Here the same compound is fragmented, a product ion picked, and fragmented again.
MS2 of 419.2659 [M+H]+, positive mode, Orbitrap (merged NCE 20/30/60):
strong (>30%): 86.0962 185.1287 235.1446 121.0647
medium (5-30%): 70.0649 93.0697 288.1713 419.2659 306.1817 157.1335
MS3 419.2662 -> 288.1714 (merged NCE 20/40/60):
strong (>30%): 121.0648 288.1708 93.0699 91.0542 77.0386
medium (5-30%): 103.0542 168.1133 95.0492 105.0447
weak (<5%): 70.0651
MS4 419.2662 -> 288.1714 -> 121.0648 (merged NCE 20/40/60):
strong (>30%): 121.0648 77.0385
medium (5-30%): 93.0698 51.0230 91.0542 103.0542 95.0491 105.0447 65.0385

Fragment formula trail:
C22H35N4O4+ -(C6H13NO2)-> C16H22N3O2+ -(C8H13N3O)-> C8H9O+
Question: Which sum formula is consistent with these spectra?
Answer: C22H34N4O4
Question: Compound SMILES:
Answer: CC=CC=CC=CC(=O)N(C)C(C(=O)NC(C)C(=O)N1CCCC1C(N)=O)C(C)C
